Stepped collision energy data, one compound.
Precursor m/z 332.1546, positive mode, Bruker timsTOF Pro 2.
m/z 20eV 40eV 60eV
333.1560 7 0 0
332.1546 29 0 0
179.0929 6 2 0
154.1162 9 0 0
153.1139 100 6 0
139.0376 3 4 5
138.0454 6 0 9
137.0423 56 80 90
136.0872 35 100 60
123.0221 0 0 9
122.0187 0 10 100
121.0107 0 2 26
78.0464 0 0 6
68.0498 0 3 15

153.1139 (C7H13N4+) is most intense at low collision energy but is overtaken by 122.0187 (C7H6S+) at high collision energy.
Determine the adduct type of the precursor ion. [M+H]+
Annotated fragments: 153.1139 C7H13N4+; 137.0423 C8H9S+; 136.0872 C7H10N3+; 122.0187 C7H6S+; 121.0107 C7H5S+; 68.0498 C4H6N+
What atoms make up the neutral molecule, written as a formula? C16H21N5OS
Can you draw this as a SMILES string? n1c(C)nc2n1CCCC2NC(=O)NCc1ccc(SC)cc1
